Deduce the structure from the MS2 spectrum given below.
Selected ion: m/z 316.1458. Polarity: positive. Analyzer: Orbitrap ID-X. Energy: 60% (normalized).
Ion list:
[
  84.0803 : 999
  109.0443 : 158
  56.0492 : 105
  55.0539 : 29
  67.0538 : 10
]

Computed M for [M+H]+: 316.1458 - 1.0073 = 315.1385
18 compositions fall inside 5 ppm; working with C17H18FN3O2 (+0.7 ppm; RDBE 10).
Here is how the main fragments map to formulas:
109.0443 C7H6F+, loss of C10H13N3O2; fluorobenzyl
84.0803 C5H10N+, loss of C12H9FN2O2; tetrahydropyridinium (piperidine type)
56.0492 C3H6N+, loss of C14H13FN2O2
Fragment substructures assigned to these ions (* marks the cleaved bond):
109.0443 *Cc1ccc(F)cc1
84.0803 *C1CCCN(*)C1
Answer: C17H18FN3O2, O=C(Cc1ccc(F)cc1)N1CCCC(Oc2cnccn2)C1
